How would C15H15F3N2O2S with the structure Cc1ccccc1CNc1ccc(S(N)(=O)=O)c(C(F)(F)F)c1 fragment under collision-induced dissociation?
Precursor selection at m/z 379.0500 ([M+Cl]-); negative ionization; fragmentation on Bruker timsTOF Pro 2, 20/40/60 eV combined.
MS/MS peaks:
strong (>30%): 343.073 [C15H14F3N2O2S-]
medium (5-30%): 239.010 238.005 160.039 [C7H5F3N-] 114.021 175.047 134.028 174.045
weak (<5%): 198.997 154.037 77.965 [NO2S-]
